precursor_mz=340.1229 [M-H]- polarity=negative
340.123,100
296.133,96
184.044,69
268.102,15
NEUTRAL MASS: 341.1297
FORMULA: C16H23NO5S
PRECURSOR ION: C16H22NO5S-
FRAGMENTS: 296.133 C15H22NO3S-, 268.102 C13H18NO3S-, 184.044 C8H10NO2S-
NAME: 3-{[3-(1-hydroxycyclobutyl)propyl]sulfamoyl}-2,6-dimethylbenzoic acid
SMILES: Cc1ccc(S(=O)(=O)NCCCC2(O)CCC2)c(C)c1C(=O)O
INSTRUMENT: Bruker timsTOF Pro 2
COLLISION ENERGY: 20 eV
CCS: 172.6
